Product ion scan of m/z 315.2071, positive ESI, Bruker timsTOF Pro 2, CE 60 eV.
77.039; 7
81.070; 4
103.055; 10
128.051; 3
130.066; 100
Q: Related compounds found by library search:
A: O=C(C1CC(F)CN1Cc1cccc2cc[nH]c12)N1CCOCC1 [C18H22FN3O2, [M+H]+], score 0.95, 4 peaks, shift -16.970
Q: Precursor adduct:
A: [M+H]+
Q: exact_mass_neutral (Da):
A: 314.1994
Q: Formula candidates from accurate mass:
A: C19H26N2O2 (+1.3 ppm), C14H27ClN6 (+4.0 ppm), C17H31O3P (-4.0 ppm), C14H26F4N2O (+5.4 ppm), C13H28F2N2O4 (-6.0 ppm); 18 CHNOPSFCl formulas within 10 ppm
Q: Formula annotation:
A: C19H26N2O2
Q: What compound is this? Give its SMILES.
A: CC1(C)CCC(CCNC(=O)Cc2c[nH]c3ccccc23)OC1
